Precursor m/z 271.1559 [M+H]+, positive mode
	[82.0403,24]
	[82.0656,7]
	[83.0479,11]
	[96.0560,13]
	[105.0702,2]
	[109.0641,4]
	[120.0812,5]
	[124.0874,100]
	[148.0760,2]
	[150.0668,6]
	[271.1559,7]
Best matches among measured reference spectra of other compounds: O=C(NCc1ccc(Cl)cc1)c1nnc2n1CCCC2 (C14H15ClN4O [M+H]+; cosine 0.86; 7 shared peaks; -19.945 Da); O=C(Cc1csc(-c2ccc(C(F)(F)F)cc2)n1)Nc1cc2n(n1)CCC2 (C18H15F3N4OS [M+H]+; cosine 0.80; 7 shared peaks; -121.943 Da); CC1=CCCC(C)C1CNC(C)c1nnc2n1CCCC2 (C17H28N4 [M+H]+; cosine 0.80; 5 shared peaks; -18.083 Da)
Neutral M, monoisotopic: 270.1481
Formula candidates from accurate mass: C7H20ClFN8 (+1.0 ppm), C15H18N4O (+2.1 ppm), C15H26S2 (+3.8 ppm), C11H24ClFN2O2 (-8.9 ppm); 15 CHNOPSFCl formulas within 10 ppm
Empirical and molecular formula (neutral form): C15H18N4O
Proposed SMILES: Cc1ccc(NC(=O)c2nnc3n2CCCC3)cc1C
Instrument: Bruker timsTOF Pro 2
Collision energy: 40 eV
CCS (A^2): 171.4
